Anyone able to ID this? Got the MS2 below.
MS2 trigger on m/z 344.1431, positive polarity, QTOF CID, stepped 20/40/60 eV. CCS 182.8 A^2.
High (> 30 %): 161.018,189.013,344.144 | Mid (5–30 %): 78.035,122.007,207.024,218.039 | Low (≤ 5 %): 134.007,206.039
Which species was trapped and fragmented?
[M+H]+
What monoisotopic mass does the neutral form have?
343.1354
Which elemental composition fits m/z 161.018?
C8H5N2S+
Empirical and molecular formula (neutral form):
C18H21N3O2S
Which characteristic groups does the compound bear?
amide; pyridine; piperidine; thiazole
Write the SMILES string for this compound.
O=C(c1csc(-c2ccccn2)n1)N1CCC(C2CCCO2)CC1
